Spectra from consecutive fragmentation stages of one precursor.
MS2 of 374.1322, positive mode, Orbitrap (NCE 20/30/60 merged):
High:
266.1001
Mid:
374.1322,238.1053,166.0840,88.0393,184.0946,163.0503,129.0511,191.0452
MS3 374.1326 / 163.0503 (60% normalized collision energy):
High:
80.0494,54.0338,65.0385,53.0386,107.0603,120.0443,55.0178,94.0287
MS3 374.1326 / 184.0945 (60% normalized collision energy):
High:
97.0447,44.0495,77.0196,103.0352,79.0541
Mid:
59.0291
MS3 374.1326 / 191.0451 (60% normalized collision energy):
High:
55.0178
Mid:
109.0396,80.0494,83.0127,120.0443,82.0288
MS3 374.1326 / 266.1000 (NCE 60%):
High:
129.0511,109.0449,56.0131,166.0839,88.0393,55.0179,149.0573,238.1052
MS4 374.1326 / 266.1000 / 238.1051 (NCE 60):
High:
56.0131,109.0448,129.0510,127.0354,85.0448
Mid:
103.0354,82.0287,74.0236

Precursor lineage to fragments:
C16H19F3N3O4+, minus C8H12F3NO2 gives C8H7N2O2+
C16H19F3N3O4+, minus C9H6N2O3 gives C7H13F3NO+
C16H19F3N3O4+, minus C7H12F3NO gives C9H7N2O3+
Q: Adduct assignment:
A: [M+H]+
Q: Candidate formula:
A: C16H18F3N3O4
Q: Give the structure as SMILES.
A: O=C(CCc1nc(-c2ccoc2)no1)N1CCCC(O)(C(F)(F)F)CC1
